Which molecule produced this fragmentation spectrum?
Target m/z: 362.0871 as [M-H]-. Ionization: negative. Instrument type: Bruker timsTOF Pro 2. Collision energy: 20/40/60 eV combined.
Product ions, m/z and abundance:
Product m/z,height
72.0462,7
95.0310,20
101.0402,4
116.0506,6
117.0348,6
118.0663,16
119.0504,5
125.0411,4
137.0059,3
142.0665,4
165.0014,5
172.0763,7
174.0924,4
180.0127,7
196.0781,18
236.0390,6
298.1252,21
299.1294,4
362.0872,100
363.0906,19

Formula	C18H18FNO4S
Smiles	C(C)(OCc1ccc(F)cc1)C(=O)NC1CS(=O)(=O)c2ccccc21
Name	N-(1,1-dioxo-2,3-dihydro-1lambda6-benzothiophen-3-yl)-2-[(4-fluorophenyl)methoxy]propanamide
